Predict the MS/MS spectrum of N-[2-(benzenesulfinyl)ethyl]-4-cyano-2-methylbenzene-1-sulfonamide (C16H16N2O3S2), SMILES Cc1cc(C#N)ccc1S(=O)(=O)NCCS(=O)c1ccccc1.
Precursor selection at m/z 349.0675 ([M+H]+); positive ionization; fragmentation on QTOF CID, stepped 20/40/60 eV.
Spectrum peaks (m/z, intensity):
{89.039:313 | 116.050:1000 | 123.027:21 | 125.006:33 | 135.045:35 | 144.056:59 | 180.012:130 | 223.054:614 | 225.052:35 | 349.067:155}
